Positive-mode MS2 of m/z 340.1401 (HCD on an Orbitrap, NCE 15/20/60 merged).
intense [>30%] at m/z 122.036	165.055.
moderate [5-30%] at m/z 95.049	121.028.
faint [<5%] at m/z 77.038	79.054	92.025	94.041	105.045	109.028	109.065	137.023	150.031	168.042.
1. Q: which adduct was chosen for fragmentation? [M+H]+
2. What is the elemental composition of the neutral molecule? C17H17N5O3
3. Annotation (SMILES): COc1cccc(C(=O)Nc2ccc(C)c(-n3cnnn3)c2)c1OC
